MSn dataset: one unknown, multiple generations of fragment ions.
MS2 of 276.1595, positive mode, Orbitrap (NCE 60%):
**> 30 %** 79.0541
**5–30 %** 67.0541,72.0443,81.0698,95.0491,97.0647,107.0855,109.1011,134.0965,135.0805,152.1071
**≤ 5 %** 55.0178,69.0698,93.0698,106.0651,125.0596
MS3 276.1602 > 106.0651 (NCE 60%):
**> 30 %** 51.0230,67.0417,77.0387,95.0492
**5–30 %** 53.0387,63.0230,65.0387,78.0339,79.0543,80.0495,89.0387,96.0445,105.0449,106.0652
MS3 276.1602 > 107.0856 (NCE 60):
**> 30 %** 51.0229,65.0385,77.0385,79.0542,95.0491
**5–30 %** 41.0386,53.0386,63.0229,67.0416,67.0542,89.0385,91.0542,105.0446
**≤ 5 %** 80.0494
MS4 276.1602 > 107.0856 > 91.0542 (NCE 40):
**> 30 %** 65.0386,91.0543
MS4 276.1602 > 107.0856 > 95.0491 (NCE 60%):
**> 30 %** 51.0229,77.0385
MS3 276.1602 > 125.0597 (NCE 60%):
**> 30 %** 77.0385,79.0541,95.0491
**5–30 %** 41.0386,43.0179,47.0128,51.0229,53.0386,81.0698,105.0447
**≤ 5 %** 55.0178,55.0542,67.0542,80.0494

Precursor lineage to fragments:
C16H22NO3+ -(C9H14O3)-> C7H8N+
C16H22NO3+ -(C8H11NO3)-> C8H11+ -(CH4)-> C7H7+
C16H22NO3+ -(C9H13NO)-> C7H9O2+
{"adduct": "[M+H]+", "formula": "C16H21NO3", "smiles": "C1(C(=O)O)CC=CC(NC(=O)C2CC3C=CC2CC3)C1", "name": "(1RS,5SR)-5-[(1RS&,2RS&,4RS&)-bicyclo[2.2.2]oct-5-ene-2-amido]cyclohex-3-ene-1-carboxylic acid"}
